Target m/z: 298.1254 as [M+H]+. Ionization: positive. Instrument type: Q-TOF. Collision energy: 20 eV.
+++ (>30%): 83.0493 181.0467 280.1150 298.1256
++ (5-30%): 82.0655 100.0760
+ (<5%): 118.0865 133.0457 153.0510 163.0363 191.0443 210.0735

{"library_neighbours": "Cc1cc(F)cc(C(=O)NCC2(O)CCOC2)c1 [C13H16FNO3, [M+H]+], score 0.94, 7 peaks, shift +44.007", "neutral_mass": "297.1176", "formula": "C15H17F2NO3", "groups": "amide, alcohol, benzene ring, aryl fluoride", "smiles": "OC1(CNC(=O)C2CC2c2ccc(F)c(F)c2)CCOC1"}
